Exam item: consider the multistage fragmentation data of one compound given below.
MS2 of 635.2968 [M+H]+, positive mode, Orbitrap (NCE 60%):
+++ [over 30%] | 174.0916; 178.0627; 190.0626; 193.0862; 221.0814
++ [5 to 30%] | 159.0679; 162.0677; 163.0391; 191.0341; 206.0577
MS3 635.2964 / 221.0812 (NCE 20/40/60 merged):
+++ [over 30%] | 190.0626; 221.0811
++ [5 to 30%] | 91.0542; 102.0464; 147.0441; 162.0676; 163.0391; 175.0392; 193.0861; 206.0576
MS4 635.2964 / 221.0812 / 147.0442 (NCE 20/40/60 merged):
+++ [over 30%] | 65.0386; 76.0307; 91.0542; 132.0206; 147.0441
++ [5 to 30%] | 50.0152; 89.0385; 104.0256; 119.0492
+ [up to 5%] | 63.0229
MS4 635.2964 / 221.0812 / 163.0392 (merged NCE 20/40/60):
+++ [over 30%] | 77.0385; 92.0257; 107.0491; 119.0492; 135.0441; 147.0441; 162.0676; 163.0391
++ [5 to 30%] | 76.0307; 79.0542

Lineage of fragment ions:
C35H43N2O9+, minus C23H30N2O5 gives C12H13O4+, minus C3H6O2 gives C9H7O2+
C35H43N2O9+, minus C23H30N2O5 gives C12H13O4+, minus C3H6O gives C9H7O3+
{"formula": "C35H42N2O9", "np_class": "Alkaloids; Tryptophan alkaloids; Yohimbine-like alkaloids", "smiles": "COC(=O)C1C2CC3c4[nH]c5cc(OC)ccc5c4CCN3CC2CC(OC(=O)C=Cc2cc(OC)c(OC)c(OC)c2)C1OC", "name": "rescinnamine"}
